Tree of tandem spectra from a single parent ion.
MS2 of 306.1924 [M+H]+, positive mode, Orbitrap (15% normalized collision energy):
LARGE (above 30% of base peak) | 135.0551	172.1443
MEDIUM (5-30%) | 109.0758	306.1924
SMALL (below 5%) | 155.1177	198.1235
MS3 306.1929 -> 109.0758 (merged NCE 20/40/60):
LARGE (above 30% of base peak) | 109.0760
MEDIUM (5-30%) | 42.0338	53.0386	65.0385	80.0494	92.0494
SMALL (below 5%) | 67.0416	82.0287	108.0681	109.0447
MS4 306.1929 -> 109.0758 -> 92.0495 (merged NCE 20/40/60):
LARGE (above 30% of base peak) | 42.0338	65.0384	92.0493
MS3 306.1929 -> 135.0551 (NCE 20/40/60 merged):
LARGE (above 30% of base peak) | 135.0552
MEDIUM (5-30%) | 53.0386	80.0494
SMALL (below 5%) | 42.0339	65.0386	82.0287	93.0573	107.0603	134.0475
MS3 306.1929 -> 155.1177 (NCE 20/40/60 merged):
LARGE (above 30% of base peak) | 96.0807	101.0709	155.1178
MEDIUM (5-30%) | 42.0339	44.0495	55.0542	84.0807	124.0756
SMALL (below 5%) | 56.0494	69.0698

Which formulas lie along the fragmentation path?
C15H24N5O2+ -(C9H15N3O2)-> C6H9N2+ -(H3N)-> C6H6N+
C15H24N5O2+ -(C8H17N3O)-> C7H7N2O+
C15H24N5O2+ -(C7H9N3O)-> C8H15N2O+
formula: C15H23N5O2
smiles: CNC(=O)CN1CCC(NC(=O)Nc2ccnc(C)c2)CC1
